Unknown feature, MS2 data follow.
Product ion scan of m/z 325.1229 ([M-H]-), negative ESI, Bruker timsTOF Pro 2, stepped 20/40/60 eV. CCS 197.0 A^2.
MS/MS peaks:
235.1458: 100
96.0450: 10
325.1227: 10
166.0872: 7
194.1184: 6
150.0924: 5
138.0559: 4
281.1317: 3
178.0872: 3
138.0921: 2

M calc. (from [M-H]-): 325.1229 + 1.0073 = 326.1302 Da
Of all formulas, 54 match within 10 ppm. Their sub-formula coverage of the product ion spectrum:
C15H22N2O4S +0.5 ppm, 100%
C14H20FN4O2P -1.9 ppm, 100%
C10H23ClN6O2S +3.1 ppm, 98%
C9H23N6O3PS +3.6 ppm, 100%
C11H21F2N4O3P -5.4 ppm, 98%
Coverage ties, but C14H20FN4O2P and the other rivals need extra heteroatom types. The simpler C15H22N2O4S is right (+0.5 ppm; RDBE 6).
Fragment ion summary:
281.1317 C14H21N2O2S-, loss of carbon dioxide (CO2)
235.1458 C13H19N2O2-, loss of C2H2O2S
178.0872 C10H12NO2-, loss of C5H9NO2S
166.0872 C9H12NO2-, loss of C6H9NO2S
150.0924 C9H12NO-, loss of C6H9NO3S
138.0559 C7H8NO2-, loss of C8H13NO2S
96.0450 C5H6NO-, loss of C10H15NO3S
The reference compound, O=C(NC1(C(=O)O)CCSC1)C1CC(=O)N(C2CCCC2)C1, has the formula C15H22N2O4S.
